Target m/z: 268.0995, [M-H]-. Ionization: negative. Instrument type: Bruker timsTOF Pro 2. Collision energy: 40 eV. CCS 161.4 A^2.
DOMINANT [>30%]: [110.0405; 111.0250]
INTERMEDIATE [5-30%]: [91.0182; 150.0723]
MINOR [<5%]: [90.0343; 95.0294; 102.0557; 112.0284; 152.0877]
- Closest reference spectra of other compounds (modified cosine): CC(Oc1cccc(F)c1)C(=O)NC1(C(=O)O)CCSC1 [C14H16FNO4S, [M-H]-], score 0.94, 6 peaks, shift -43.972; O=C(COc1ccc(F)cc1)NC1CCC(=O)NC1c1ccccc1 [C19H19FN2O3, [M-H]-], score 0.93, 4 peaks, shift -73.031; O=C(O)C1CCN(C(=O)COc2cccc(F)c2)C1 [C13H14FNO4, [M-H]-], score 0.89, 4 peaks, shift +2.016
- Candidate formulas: C13H16FNO4 (+1.6 ppm), C9H15N7OS (+3.3 ppm), C7H17FN5O3P (+5.5 ppm), C11H21F2NS2 (-5.8 ppm); 19 CHNOPSFCl formulas within 10 ppm
- Which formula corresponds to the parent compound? C13H16FNO4
- Molecule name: 4-[2-(4-fluorophenoxy)propanamido]butanoic acid
- Structure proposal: CC(Oc1ccc(F)cc1)C(=O)NCCCC(=O)O
